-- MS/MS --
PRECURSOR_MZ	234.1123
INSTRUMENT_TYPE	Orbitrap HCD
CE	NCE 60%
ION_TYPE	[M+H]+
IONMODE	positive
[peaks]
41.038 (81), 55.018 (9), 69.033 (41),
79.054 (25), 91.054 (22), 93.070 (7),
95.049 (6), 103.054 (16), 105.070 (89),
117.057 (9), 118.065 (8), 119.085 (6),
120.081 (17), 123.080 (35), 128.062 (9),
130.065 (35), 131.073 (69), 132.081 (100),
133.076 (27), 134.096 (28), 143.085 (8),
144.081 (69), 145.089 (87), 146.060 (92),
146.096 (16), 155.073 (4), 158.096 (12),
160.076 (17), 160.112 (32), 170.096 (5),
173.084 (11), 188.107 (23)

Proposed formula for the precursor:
C13H16NO3+
MS2 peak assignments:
146.060 C9H8NO+, 145.089 C10H11N+, 144.081 C10H10N+, 132.081 C9H10N+, 131.073 C9H9N+, 105.070 C8H9+, 69.033 C4H5O+, 41.038 C3H5+
Propose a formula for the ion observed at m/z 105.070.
C8H9+
From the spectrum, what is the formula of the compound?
C13H15NO3
Which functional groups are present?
carboxylic acid, lactam, benzene ring
Elucidated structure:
Cc1ccc(N2CCC(C(=O)O)C2=O)cc1C
Name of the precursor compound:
1-(3,4-dimethylphenyl)-2-oxopyrrolidine-3-carboxylic acid
